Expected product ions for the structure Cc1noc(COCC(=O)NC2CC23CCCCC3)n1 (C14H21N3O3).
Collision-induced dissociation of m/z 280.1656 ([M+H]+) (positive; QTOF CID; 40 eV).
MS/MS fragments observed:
155.0460:4[C6H7N2O3+] 127.0508:67[C5H7N2O2+] 126.1287:5[C8H16N+] 109.1017:55[C8H13+] 97.0401:100[C4H5N2O+] 81.0705:12[C6H9+] 69.0453:5[C3H5N2+] 67.0547:5[C5H7+]
